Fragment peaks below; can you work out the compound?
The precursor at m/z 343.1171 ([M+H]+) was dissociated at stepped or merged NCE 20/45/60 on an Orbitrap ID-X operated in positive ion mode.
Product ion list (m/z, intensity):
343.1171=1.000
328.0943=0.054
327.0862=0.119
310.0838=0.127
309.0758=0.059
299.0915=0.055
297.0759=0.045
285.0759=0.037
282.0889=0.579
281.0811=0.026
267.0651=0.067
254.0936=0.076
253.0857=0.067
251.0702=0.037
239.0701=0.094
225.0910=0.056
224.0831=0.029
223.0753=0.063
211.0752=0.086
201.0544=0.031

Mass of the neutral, [M+H]+ basis: 343.1171 - 1.0073 = 342.1098 Da
For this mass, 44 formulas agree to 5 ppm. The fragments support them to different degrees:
C9H16F2N6O6 -0.3 ppm, 97%
C19H18O6 -1.5 ppm, 97%
C10H20FN4O6P -1.8 ppm, 98%
Rather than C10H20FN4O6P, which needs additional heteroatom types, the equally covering C19H18O6 is selected (-1.5 ppm, RDBE 11).
Annotated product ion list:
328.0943 C18H16O6+, loss of a methyl radical (CH3)
327.0862 C18H15O6+, loss of CH4
310.0838 C18H14O5+, loss of CH5O
309.0758 C18H13O5+, loss of CH6O
299.0915 C17H15O5+, loss of C2H4O
282.0889 C17H14O4+, loss of C2H5O2
267.0651 C16H11O4+, loss of C3H8O2
254.0936 C16H14O3+, loss of C3H5O3
253.0857 C16H13O3+, loss of C3H6O3
The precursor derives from Tetramethylkaempferol (C19H18O6), SMILES COc1ccc(-c2oc3cc(OC)cc(OC)c3c(=O)c2OC)cc1.
What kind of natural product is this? Shikimates and Phenylpropanoids > Flavonoids > Flavonols
Where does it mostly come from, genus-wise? Kaempferia
